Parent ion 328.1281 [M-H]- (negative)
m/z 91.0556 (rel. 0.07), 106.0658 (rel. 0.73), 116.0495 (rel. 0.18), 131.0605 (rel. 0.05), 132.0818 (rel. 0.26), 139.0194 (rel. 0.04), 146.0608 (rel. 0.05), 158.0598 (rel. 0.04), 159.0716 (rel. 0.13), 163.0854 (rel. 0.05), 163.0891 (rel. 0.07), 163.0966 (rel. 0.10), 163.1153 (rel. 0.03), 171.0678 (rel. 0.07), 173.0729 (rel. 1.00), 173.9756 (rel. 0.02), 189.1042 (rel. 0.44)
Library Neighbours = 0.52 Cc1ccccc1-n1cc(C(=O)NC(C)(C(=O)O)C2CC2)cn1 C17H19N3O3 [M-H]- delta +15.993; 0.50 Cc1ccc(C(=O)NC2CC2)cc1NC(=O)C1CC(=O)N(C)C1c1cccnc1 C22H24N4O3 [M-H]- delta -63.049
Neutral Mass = 329.1351
Formula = C15H18F3N3O2
Fragments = 171.0678 C11H9NO-, 158.0598 C10H8NO-, 146.0608 C9H8NO-, 132.0818 C9H10N-, 131.0605 C8H7N2-, 116.0495 C8H6N-, 106.0658 C7H8N-, 91.0556 C7H7-
Groups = amide; lactam; aniline nitrogen; benzene ring; trifluoromethyl
Smiles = CNC(=O)c1cc(C)ccc1NC1CCN(CC(F)(F)F)C1=O
Name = N,5-dimethyl-2-{[2-oxo-1-(2,2,2-trifluoroethyl)pyrrolidin-3-yl]amino}benzamide
Instrument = Bruker timsTOF Pro 2
Collision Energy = 40 eV
Ccs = 174.5
